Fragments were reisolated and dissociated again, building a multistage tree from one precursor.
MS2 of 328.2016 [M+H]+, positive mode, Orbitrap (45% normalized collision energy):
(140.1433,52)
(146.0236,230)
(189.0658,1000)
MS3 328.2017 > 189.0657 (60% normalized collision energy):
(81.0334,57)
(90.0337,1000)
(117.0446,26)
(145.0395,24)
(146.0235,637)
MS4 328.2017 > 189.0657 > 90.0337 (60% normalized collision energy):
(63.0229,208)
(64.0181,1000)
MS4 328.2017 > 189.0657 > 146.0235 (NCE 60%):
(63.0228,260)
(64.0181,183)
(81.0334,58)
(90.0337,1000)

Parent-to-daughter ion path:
C19H26N3O2+ -(C9H17N)-> C10H9N2O2+ -(C2H5N)-> C8H4NO2+
- Chemical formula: C19H25N3O2
- Identify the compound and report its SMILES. O=c1c2ccccc2nc(N2CCC3CCCCC3C2)n1CCO
